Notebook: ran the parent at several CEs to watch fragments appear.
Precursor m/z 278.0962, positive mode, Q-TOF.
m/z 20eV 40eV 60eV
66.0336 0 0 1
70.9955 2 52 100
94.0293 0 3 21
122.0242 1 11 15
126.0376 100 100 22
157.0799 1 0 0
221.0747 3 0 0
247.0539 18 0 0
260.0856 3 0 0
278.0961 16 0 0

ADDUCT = [M+H]+
FORMULA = C13H15N3O2S
SMILES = c1(C(=O)N(C)Cc2csc(CC)n2)cccnc1O
